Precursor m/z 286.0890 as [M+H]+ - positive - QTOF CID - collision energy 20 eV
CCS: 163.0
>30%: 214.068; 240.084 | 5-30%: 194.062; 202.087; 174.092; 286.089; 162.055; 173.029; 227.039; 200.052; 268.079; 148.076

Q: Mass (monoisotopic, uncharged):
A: 285.0813
Q: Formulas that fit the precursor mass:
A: C8H19N3O4S2 (+0.1 ppm), C13H13F2NO4 (+1.6 ppm), C9H12FN7OS (+3.2 ppm), C14H14F3NS (+6.4 ppm); 31 CHNOPSFCl formulas within 10 ppm
Q: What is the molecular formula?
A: C13H13F2NO4
Q: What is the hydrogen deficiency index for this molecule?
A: 7
Q: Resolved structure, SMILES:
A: O(CC=C)C(C)C(=O)Nc1ccc2c(c1)OC(F)(F)O2
